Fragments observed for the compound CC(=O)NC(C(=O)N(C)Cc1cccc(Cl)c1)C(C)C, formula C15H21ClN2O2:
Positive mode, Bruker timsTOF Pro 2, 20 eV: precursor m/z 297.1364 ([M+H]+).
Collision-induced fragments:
INTENSE (> 30 %)	114.092 [C6H12NO+] / 156.056 [C8H11ClN+]
MODERATE (5–30 %)	72.080 [C4H10N+] / 125.012 / 125.017 [C7H6Cl+] / 125.021 / 142.085 [C7H12NO2+] / 158.049 / 158.059 [C10H8NO+]
